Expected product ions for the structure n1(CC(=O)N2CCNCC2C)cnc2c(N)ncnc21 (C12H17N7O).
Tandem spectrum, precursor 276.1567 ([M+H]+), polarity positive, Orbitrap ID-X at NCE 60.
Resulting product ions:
major, > 30 %: 148.0614 [C6H6N5+]	166.0720 | moderate, 5–30 %: 44.0493 [C2H6N+]	56.0492 [C3H6N+]	58.0649 [C3H8N+]	70.0648 [C4H8N+]	84.0804 [C5H10N+]	98.0835 [C5H10N2+]	99.0913 [C5H11N2+]	113.1069 [C6H13N2+]	121.0505 [C5H5N4+]	176.0564 [C7H6N5O+]
